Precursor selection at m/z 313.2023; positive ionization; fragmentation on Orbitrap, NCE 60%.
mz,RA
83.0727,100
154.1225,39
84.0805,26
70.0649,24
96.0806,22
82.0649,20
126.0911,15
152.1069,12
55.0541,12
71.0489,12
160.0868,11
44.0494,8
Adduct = [M+H]+
Neutral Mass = 312.1950
Precursor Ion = C18H25N4O+
Fragments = 154.1225 C9H16NO+; 96.0806 C6H10N+; 84.0805 C5H10N+; 83.0727 C5H9N+; 70.0649 C4H8N+
Diagnostic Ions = 84.0805 = tetrahydropyridinium (piperidine type)
Formula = C18H24N4O
Rdbe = 9
Groups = tertiary amine, aniline nitrogen, benzene ring, piperidine, pyrimidine
Smiles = Cc1ccc2ncnc(NC3CCN(C4CCOC4)CC3)c2c1
